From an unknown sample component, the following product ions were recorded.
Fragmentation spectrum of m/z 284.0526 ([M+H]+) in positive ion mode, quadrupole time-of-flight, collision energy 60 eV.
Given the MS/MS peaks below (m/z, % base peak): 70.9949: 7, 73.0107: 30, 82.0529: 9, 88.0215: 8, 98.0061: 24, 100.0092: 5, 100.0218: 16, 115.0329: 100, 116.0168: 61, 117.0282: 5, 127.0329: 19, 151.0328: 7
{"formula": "C11H13N3O2S2", "smiles": "Cc1csc(=O)n1CCc1nc(C2CSC2)no1"}
